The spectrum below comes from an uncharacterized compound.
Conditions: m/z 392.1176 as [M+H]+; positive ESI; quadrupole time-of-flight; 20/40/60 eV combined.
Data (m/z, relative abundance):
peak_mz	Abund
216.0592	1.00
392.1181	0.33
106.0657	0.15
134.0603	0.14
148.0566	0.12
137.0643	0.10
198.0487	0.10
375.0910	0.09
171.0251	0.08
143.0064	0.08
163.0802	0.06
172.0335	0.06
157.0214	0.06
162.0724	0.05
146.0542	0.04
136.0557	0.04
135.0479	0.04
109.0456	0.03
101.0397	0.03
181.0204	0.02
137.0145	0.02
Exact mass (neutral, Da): 391.1099. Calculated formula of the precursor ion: C19H20ClFN3O3+. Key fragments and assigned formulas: 216.0592 C10H12ClFNO+; 198.0487 C10H10ClFN+; 148.0566 C9H7FN+; 137.0643 C8H8FN+; 134.0603 C8H8NO+. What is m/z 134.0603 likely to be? C8H8NO+. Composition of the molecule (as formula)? C19H19ClFN3O3. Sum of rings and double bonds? 11. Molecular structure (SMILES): NC(=O)c1ccc(CNC(=O)N2CCOC(c3ccc(F)c(Cl)c3)C2)cc1.
